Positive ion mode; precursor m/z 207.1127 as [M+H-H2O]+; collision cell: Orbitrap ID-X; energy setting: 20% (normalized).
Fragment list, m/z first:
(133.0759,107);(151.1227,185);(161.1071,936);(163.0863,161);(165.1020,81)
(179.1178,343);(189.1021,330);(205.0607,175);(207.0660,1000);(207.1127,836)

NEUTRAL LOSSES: H2O (water) to 189.1021, CO (carbon monoxide) to 179.1178, CH2O2 (formic acid (or H2O + CO)) to 161.1071
FORMULA: C11H16N2O3
SMILES: CCn1cc(C(=O)O)c(C2CCOCC2)n1
